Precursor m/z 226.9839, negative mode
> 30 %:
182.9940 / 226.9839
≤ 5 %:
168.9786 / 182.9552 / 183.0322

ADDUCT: [M-H]-
FORMULA: C6H4ClF3N2O2
SMILES: c1c(Cl)c(C(F)(F)F)nn1CC(=O)O
INSTRUMENT: Orbitrap ID-X
COLLISION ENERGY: 15% (normalized)
